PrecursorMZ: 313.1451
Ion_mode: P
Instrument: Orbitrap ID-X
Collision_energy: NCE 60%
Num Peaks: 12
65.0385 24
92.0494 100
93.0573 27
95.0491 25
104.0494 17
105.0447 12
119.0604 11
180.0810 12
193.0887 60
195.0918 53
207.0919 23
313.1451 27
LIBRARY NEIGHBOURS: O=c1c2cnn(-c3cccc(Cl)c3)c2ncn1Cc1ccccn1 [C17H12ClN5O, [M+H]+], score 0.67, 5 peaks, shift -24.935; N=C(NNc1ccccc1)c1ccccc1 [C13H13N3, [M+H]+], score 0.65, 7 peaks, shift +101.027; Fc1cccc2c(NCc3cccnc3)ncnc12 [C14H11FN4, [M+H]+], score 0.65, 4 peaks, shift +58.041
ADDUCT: [M+H]+
CANDIDATE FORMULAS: C9H21FN6O3S (-0.5 ppm), C20H16N4 (+1.0 ppm), C12H17F5N4 (+1.6 ppm), C17H17FN4O (-2.6 ppm), C11H25ClN4O2S (-2.7 ppm); 20 CHNOPSFCl formulas within 5 ppm
FORMULA: C20H16N4
FRAGMENTS: 207.0919 C14H11N2+, 195.0918 C13H11N2+, 104.0494 C7H6N+, 93.0573 C6H7N+, 92.0494 C6H6N+
SMILES: c1ccc(N2N=C3N(c4ccccc4)C2N3c2ccccc2)cc1
